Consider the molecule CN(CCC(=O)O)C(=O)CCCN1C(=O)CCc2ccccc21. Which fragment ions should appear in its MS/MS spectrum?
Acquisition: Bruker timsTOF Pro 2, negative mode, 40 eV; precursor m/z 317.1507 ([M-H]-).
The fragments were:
- +++ [>30%]: 146.0612 [C9H8NO-]
- ++ [5-30%]: 102.0567 [C4H8NO2-], 144.0458 [C9H6NO-]
CCS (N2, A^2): 176.7
